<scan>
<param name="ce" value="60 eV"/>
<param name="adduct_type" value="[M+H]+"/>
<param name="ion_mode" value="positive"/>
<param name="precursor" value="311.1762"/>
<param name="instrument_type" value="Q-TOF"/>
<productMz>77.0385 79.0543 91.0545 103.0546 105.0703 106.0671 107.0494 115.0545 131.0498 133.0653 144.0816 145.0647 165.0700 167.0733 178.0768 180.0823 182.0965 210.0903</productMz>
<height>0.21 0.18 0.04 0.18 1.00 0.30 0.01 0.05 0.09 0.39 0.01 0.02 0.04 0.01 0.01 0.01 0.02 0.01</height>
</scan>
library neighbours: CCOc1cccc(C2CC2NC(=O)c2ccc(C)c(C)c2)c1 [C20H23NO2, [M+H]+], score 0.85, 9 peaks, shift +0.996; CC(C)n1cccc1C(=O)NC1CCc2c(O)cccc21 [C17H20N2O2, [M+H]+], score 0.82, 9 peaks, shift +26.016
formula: C19H22N2O2
smiles: CCNCc1ccccc1NC(=O)C1CCOc2ccccc21
name: N-{2-[(ethylamino)methyl]phenyl}-3,4-dihydro-2H-1-benzopyran-4-carboxamide
